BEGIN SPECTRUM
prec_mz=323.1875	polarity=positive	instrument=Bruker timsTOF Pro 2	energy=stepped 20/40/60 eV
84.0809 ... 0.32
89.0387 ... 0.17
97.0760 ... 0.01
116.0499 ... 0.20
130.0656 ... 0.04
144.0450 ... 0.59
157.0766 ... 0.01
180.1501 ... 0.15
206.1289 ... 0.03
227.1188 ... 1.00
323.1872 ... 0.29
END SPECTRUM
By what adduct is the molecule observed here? [M+H]+. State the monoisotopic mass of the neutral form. 322.1794. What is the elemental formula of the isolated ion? C19H23N4O+. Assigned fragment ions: 227.1188 C14H15N2O+; 144.0450 C9H6NO+; 84.0809 C5H10N+. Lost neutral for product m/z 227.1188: C5H8N2. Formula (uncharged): C19H22N4O. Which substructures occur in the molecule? amide; benzene ring; indole; pyrrolidine; pyrazole. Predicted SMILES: Cc1cc(C)n(CC2CCCN2C(=O)c2cc3ccccc3[nH]2)n1.
